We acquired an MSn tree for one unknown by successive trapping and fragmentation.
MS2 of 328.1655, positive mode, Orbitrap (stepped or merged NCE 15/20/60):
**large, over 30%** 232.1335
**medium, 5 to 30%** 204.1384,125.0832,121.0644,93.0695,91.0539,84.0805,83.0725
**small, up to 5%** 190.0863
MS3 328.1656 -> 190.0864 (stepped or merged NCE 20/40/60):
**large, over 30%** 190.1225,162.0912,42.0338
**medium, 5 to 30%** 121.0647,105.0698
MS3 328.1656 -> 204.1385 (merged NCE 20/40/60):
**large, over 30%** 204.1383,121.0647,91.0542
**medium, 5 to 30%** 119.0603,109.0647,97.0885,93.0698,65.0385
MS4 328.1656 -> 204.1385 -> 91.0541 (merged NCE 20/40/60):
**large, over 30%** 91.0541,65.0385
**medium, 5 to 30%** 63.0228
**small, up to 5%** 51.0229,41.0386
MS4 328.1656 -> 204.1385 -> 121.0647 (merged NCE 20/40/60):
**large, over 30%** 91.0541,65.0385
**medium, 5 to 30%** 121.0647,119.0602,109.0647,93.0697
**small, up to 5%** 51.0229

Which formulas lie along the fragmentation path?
C18H22N3O3+ -(C7H10N2O)-> C11H12NO2+
C18H22N3O3+ -(C5H4N2O2)-> C13H18NO+ -(C6H11NO)-> C7H7+
C18H22N3O3+ -(C5H4N2O2)-> C13H18NO+ -(C5H9N)-> C8H9O+
adduct	[M+H]+
formula	C18H21N3O3
smiles	Cc1ccccc1OCC(=O)N1CCCC(Oc2ccncn2)C1
